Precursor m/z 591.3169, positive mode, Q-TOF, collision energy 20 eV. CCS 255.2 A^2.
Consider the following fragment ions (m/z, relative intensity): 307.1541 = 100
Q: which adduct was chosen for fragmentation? [2M+Na]+
Give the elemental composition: C16H20N4O
